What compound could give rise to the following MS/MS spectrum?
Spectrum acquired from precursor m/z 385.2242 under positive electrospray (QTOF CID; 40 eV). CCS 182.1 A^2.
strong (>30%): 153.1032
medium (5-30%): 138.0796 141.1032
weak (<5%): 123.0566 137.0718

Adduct [M+H]+ -> M = 385.2242 - 1.0073 = 384.2169 Da
Neutral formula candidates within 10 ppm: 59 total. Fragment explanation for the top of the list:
C14H28N10OS +0.3 ppm, 98%
C21H28N4O3 +2.0 ppm, 98%
C16H29ClN8O +4.3 ppm, 100%
C15H29N8O2P +4.7 ppm, 100%
Tied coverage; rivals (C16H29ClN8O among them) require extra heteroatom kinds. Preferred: C21H28N4O3, +2.0 ppm, RDBE 10.
Consistent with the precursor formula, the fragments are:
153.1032 C8H13N2O+, loss of C13H16N2O2
141.1032 C7H13N2O+, loss of C14H16N2O2
138.0796 C7H10N2O+, loss of C14H19N2O2
Candidate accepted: CCc1nn(C)c(OC)c1CNC(=O)C1CCCN1C(=O)Cc1ccccc1, C21H28N4O3.
